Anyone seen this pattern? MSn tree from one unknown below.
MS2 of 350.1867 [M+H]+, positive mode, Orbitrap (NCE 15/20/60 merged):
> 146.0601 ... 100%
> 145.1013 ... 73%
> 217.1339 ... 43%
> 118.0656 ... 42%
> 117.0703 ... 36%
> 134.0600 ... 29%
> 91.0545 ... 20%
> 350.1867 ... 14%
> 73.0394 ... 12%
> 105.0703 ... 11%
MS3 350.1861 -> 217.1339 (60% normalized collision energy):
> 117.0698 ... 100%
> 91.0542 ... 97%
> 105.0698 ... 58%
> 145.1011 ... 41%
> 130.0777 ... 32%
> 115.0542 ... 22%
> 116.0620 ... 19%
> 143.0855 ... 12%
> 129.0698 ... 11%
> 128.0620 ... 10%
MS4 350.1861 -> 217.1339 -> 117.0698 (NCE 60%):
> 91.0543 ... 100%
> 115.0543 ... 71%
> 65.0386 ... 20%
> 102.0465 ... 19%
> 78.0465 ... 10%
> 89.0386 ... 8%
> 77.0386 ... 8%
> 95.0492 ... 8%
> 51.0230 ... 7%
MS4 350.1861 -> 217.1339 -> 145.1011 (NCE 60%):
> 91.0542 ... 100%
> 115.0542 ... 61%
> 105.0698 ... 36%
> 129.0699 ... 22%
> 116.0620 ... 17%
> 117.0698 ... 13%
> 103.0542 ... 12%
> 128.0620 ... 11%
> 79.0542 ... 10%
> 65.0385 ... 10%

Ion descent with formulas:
C21H24N3O2+ -(C8H7NO)-> C13H17N2O+ -(C4H8N2O)-> C9H9+
C21H24N3O2+ -(C8H7NO)-> C13H17N2O+ -(C2H4N2O)-> C11H13+
FORMULA	C21H23N3O2
SMILES	O=C1Cc2cc(CNC(=O)NC3CCCCc4ccccc43)ccc2N1
